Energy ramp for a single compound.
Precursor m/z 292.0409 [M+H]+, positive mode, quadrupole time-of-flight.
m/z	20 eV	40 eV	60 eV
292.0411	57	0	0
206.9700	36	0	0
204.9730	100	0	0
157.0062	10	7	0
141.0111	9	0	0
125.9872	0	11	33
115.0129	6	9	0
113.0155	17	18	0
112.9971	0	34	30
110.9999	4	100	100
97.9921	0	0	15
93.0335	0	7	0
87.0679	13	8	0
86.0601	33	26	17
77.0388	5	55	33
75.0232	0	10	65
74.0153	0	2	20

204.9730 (C7H6ClO3S+) dominates at low energy and 110.9999 (C6H4Cl+) at high energy.
Fragment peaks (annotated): 204.9730 C7H6ClO3S+; 113.0155 C6H6Cl+; 110.9999 C6H4Cl+; 87.0679 C4H9NO+; 86.0601 C4H8NO+; 77.0388 C6H5+; 75.0232 C6H3+; 74.0153 C6H2+. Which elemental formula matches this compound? C11H14ClNO4S. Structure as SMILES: COc1ccc(Cl)cc1S(=O)(=O)N1CCOCC1.
